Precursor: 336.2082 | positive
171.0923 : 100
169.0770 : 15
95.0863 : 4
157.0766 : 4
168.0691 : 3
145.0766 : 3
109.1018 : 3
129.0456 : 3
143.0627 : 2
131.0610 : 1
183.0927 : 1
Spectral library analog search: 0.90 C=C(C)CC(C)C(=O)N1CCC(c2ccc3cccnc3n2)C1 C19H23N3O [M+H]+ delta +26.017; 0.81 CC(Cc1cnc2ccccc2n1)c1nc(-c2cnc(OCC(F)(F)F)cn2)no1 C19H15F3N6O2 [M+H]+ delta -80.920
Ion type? [M+H]+
Identify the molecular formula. C21H25N3O
Which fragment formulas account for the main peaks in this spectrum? 171.0923 C11H11N2+; 169.0770 C11H9N2+; 168.0691 C11H8N2+; 157.0766 C10H9N2+; 145.0766 C9H9N2+; 95.0863 C7H11+
Predicted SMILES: O=C(CC1CC2CCC1C2)N1CCC(c2ccc3cccnc3n2)C1
MS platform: Bruker timsTOF Pro 2
Which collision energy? 60 eV
CCS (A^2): 178.6
